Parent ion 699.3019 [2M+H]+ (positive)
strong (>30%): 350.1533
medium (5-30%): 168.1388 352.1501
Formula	C17H23N3O3S
Groups	sulfonamide, pyridine, morpholine
Smiles	O=S(=O)(c1c[nH]c2ncccc12)N1CCOC2(CCCCCC2)C1
Instrument	Bruker timsTOF Pro 2
Collision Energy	20/40/60 eV combined
Ccs	275.9
